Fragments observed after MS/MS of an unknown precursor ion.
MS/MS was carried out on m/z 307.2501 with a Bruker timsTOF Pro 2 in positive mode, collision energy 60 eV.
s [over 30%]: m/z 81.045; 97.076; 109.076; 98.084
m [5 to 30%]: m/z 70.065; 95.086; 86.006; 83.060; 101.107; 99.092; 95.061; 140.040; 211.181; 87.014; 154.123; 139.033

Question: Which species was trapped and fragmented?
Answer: [M+H]+
Question: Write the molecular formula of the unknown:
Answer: C17H30N4O
Question: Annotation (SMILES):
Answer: CCn1ccnc1CN1CCN(CC2(O)CCCCC2)CC1
Question: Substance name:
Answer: 1-({4-[(1-ethyl-1H-imidazol-2-yl)methyl]piperazin-1-yl}methyl)cyclohexan-1-ol
